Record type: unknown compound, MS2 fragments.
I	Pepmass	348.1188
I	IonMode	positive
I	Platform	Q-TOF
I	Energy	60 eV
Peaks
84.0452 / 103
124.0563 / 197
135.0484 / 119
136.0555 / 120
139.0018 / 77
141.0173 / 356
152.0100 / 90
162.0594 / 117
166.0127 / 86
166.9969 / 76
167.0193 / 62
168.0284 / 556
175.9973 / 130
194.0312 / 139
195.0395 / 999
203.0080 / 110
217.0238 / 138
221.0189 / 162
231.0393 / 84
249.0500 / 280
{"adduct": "[M+H]+", "formula": "C17H18FN3O2S", "smiles": "O=C(Nc1scnc1-c1ccc(F)cc1)C1CC(=O)N(C(C)C)C1"}
